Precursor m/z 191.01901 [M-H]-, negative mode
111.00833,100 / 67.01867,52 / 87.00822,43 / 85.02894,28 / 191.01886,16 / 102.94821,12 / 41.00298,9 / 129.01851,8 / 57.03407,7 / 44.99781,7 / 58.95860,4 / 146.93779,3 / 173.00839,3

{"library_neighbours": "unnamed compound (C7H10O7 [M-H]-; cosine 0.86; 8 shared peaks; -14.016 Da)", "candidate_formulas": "C7H7ClF2N2 (-1.5 ppm), C7H9FO3S (+3.3 ppm), C6H8O7 (-3.7 ppm); 4 CHNOPSFCl formulas within 5 ppm", "formula": "C6H8O7", "fragments": "129.01851 C5H5O4-; 111.00833 C5H3O3-; 87.00822 C3H3O3-; 85.02894 C4H5O2-; 67.01867 C4H3O-; 57.03407 C3H5O-; 44.99781 CHO2-; 41.00298 C2HO-", "class": "Tricarboxylic acids and derivatives", "np_class": "Fatty acids > Fatty Acids and Conjugates > Hydroxy fatty acids", "name": "citric acid", "smiles": "OC(CC(=O)O)(CC(=O)O)C(=O)O", "reported_from": "Caenorhabditis elegans, Aronia melanocarpa, Vaccinium macrocarpon and others", "instrument": "Orbitrap ID-X, MSn scans merged into one pseudo-MS2", "collision_energy": "stepped or merged NCE 20/30/40/60"}
